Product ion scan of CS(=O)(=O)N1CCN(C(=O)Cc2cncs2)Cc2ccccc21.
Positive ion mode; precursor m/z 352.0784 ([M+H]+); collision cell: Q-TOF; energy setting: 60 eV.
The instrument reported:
+++ > 30 %: m/z 99.015 [C4H5NS+] / 118.066 [C8H8N+] / 130.066 [C9H8N+] / 147.093 [C9H11N2+]
++ 5–30 %: m/z 91.055 [C7H7+] / 98.007 [C4H4NS+] / 117.058 [C8H7N+] / 126.002 [C5H4NOS+]
Collision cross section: 172.9
